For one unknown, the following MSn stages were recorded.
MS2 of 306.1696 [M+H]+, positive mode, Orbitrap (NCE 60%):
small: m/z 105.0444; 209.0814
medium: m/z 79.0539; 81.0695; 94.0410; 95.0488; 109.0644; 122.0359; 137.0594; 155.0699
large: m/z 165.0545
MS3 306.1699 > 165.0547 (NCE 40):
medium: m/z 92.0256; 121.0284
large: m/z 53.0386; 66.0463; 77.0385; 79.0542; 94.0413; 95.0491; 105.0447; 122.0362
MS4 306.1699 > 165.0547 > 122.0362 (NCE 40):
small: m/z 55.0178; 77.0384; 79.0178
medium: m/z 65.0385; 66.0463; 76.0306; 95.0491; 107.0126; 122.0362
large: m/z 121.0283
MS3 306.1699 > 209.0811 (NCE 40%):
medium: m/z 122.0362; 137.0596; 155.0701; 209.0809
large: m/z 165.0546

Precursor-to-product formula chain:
C17H24NO4+ -(C8H15NO)-> C9H9O3+ -(C2H3O)-> C7H6O2+
C17H24NO4+ -(C6H11N)-> C11H13O4+
Molecular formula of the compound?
C17H23NO4
Which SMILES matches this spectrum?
COc1ccc(C(=O)N2CCOC3CCCCC32)cc1OC
